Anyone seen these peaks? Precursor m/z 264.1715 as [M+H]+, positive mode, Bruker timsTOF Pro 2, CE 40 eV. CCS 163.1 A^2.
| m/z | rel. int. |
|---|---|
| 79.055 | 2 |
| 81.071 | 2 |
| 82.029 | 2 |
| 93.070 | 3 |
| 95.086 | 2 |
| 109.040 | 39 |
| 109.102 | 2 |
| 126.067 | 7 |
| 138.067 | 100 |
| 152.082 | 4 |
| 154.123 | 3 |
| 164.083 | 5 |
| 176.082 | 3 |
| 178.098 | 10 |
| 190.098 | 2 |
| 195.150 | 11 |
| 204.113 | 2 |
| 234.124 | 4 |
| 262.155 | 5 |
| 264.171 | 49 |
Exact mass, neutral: 263.1634. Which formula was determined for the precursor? C14H22N3O2+. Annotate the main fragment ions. 234.124 C12H16N3O2+, 178.098 C9H12N3O+, 176.082 C9H10N3O+, 164.083 C8H10N3O+, 152.082 C7H10N3O+, 138.067 C6H8N3O+, 126.067 C5H8N3O+, 109.040 C5H5N2O+. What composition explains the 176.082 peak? C9H10N3O+. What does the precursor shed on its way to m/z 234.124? C2H6. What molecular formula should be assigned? C14H21N3O2. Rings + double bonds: 6. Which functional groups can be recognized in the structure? methoxy, aniline nitrogen, pyrrolidine, pyrimidine. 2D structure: C1CN(c2nccc(OC)n2)CC1C1CCOCC1.
